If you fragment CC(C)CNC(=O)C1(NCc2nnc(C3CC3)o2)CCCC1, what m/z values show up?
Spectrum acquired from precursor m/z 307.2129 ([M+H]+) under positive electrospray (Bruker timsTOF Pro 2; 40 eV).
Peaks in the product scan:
67.0544 3 C5H7+
84.0809 100 C5H10N+
86.0966 9 C5H12N+
96.0810 39 C6H10N+
111.0556 20 C5H7N2O+
112.0760 3 C6H10NO+
168.1392 10 C10H18NO+
206.1294 8 C11H16N3O+
